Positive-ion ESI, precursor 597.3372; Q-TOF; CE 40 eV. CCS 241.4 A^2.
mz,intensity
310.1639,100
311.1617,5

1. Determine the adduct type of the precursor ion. [2M+Na]+
2. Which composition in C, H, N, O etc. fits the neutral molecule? C15H21N5O
